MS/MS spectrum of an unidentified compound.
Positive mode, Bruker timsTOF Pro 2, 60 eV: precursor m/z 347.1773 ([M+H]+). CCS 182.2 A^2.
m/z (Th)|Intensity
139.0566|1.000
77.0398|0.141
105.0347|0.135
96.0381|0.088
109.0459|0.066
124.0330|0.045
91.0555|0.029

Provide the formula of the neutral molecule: C19H23FN2O3
Which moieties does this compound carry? amide, methoxy, tertiary amine, benzene ring, piperidine, furan, aryl fluoride
SMILES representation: COc1ccc(CN2CCC(NC(=O)c3occc3C)CC2)cc1F
